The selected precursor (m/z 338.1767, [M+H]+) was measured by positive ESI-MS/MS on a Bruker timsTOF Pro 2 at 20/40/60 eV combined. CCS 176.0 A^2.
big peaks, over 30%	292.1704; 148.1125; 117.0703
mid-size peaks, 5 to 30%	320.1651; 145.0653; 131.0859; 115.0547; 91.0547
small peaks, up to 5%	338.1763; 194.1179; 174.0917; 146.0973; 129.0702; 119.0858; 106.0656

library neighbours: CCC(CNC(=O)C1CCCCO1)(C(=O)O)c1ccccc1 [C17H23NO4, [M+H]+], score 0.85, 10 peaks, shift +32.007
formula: C21H23NO3
fragments: 292.1704 C20H22NO+; 148.1125 C10H14N+; 117.0703 C9H9+; 115.0547 C9H7+; 91.0547 C7H7+
neutral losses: CH2O2 (formic acid (or H2O + CO)) to 292.1704
rdbe: 11
smiles: CCC(CNC(=O)C1Cc2ccccc2C1)(C(=O)O)c1ccccc1
